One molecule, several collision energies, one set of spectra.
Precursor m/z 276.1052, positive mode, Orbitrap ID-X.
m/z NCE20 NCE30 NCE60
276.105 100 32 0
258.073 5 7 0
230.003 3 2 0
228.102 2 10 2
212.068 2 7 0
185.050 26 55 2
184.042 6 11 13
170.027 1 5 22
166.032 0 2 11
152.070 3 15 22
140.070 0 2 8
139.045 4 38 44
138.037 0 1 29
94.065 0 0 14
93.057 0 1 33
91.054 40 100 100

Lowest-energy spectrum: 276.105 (C15H18NO2S+) on top. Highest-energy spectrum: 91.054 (C7H7+) on top.
What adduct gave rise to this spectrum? [M+H]+
Which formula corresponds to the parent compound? C15H17NO2S
Translate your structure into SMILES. C(Sc1c(OC)cc(C)nc1OC)c1ccccc1
